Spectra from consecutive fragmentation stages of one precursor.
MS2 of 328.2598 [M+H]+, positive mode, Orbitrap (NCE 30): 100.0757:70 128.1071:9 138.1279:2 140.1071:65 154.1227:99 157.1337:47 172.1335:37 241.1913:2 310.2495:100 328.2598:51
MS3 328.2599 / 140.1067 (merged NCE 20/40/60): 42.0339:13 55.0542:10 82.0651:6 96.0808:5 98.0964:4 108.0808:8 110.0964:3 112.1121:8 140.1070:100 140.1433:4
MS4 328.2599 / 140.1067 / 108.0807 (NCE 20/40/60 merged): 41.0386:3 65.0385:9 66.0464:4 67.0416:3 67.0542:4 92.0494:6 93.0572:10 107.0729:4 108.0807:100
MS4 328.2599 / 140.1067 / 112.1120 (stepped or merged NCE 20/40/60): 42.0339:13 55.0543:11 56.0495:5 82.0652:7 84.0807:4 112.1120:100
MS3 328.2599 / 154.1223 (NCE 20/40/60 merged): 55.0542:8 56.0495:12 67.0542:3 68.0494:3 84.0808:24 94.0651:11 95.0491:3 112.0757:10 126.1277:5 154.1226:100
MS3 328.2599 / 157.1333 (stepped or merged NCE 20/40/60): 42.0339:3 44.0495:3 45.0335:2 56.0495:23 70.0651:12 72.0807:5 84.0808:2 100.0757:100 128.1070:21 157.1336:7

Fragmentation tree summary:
C17H34N3O3+, minus C9H20N2O2 gives C8H14NO+, minus CH4O gives C7H10N+
C17H34N3O3+, minus C9H20N2O2 gives C8H14NO+, minus CO gives C7H14N+
C17H34N3O3+, minus C8H18N2O2 gives C9H16NO+
C17H34N3O3+, minus C9H17NO2 gives C8H17N2O+
formula: C17H33N3O3
smiles: C1CC(C(=O)NCC(C)(O)CN2CCOCC2)CCN1C(C)C
